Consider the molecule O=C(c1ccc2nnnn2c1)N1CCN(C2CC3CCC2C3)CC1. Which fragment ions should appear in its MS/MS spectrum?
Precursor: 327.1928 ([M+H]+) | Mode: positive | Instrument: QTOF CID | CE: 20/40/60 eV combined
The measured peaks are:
mass = [299.1876, 95.0862, 205.1095, 119.0247, 327.1940, 87.0922, 162.0673, 93.0704, 124.1125, 181.1714, 188.0828, 179.1551]
int = [1.00, 0.52, 0.26, 0.20, 0.18, 0.08, 0.08, 0.05, 0.05, 0.04, 0.04, 0.03]
annotation = ["", "C7H11+", "", "", "C17H23N6O+", "C4H11N2+", "", "C7H9+", "C8H14N+", "C11H21N2+", "", "C11H19N2+"]
CCS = 184.7
